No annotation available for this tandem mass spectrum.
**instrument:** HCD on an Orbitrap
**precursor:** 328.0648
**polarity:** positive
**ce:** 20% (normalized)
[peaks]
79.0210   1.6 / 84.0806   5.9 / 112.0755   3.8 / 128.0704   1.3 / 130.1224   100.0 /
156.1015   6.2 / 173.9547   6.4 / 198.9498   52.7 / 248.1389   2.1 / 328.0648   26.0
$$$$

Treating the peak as [M+H]+ leaves a neutral of 328.0648 - 1.0073 = 327.0575 Da.
The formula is C13H18BrN3O2 (-2.2 ppm, RDBE 6).
Product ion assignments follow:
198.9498 C6H4BrN2O+, loss of C7H15NO
156.1015 C8H14NO2+, loss of C5H5BrN2
130.1224 C7H16NO+, loss of C6H3BrN2O
112.0755 C6H10NO+, loss of C7H9BrN2O
84.0806 C5H10N+, loss of C8H9BrN2O2
Fragments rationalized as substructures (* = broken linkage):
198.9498 *C(=O)Nc1ccncc1Br
156.1015 *C(=O)N1CCC(COCC)C1
130.1224 *N1CCC(COCC)C1
84.0806 *CC1CCN(*)C1
Answer: N-(3-bromopyridin-4-yl)-3-(ethoxymethyl)pyrrolidine-1-carboxamide; C13H18BrN3O2; CCOCC1CCN(C(=O)Nc2ccncc2Br)C1
